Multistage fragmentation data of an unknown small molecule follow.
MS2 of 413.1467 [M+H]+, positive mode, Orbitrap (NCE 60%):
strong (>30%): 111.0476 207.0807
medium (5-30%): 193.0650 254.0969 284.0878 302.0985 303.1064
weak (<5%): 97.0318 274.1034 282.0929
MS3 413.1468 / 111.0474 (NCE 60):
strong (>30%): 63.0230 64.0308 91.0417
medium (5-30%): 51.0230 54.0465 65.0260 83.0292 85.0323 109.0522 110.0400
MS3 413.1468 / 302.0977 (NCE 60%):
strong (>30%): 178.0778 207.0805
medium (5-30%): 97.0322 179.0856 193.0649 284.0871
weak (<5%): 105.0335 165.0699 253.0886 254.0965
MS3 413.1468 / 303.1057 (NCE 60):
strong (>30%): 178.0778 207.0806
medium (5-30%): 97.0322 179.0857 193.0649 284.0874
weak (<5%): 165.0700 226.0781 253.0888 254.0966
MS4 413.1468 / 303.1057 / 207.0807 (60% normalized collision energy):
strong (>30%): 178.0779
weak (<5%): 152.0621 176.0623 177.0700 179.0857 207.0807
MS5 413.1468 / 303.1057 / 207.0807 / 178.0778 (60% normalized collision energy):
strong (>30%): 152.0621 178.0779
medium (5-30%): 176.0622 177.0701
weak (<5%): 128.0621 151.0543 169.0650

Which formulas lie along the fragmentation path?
C26H19F2N2O+, minus C20H13FNO gives C6H6FN+
C26H19F2N2O+, minus C6H6FN gives C20H13FNO+
C26H19F2N2O+, minus C6H5FN gives C20H14FNO+, minus C5H3FN gives C15H11O+, minus CHO gives C14H10+
- Based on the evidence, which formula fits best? C26H18F2N2O
- Identify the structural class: Anthracenes
- Propose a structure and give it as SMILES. O=C1c2ccccc2C(Cc2ccnc(F)c2)(Cc2ccnc(F)c2)c2ccccc21
